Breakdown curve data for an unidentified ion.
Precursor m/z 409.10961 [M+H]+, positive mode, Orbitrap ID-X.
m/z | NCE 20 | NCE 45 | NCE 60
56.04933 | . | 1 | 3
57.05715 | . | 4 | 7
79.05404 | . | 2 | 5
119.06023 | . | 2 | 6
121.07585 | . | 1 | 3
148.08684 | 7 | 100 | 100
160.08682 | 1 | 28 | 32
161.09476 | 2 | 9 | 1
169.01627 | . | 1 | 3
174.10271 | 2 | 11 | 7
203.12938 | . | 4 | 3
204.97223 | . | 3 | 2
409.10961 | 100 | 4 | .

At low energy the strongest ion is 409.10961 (C18H22ClN4O3S+), but at high energy 148.08684 (C8H10N3+) outgrows it.
1. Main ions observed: 174.10271 C10H12N3+; 160.08682 C9H10N3+; 148.08684 C8H10N3+
2. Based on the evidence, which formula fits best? C18H21ClN4O3S
3. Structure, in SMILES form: c1cc(S(=O)(=O)N(C)C2CN(c3ccc(C4CC4)nn3)C2)cc(Cl)c1OC
